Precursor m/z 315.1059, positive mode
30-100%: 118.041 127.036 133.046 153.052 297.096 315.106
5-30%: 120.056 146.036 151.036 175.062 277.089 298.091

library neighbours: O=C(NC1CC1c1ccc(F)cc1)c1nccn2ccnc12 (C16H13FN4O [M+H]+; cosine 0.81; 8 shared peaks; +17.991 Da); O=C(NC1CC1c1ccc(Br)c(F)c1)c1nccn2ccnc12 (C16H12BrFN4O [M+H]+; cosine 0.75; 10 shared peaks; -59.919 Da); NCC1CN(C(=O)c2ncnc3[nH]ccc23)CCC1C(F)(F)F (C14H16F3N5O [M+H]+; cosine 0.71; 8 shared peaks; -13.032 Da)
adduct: [M+H]+
neutral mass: 314.0979
formula: C16H12F2N4O
fragments: 297.096 C16H11F2N4+; 175.062 C8H7N4O+; 153.052 C9H7F2+; 151.036 C9H5F2+; 146.036 C7H4N3O+; 127.036 C7H5F2+
neutral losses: H2O (water) to 297.096
groups: amide; benzene ring; imidazole; aryl fluoride
smiles: O=C(NC1CC1c1ccc(F)cc1F)c1nccn2ccnc12
instrument: Bruker timsTOF Pro 2
collision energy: 20/40/60 eV combined
ccs: 174.7
